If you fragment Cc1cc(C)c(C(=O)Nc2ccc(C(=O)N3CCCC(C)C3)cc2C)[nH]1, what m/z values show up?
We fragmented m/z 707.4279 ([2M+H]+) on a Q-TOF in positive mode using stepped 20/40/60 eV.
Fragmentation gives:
abundant [> 30 %] at m/z 354.2185 [C21H28N3O2+].
less abundant [5–30 %] at m/z 134.0606 [C8H8NO+] / 233.1655 [C14H21N2O+] / 259.1449 [C15H19N2O2+].
low abundance [≤ 5 %] at m/z 96.0813 [C6H10N+].
